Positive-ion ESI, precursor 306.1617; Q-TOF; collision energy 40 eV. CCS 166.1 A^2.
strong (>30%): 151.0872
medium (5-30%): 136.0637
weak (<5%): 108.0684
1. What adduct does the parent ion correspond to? [M+H]+
2. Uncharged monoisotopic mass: 305.1540
3. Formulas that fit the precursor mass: C9H20FN9S (-0.7 ppm), C16H20FN3O2 (+1.5 ppm), C15H25ClFNO2 (-4.5 ppm), C11H20F5N3O (+5.8 ppm); 20 CHNOPSFCl formulas within 10 ppm
4. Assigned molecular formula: C16H20FN3O2
5. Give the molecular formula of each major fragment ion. 136.0637 C7H8N2O+
6. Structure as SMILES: COc1cc(F)ccc1N(C)C(=O)c1cc(C(C)C)n(C)n1
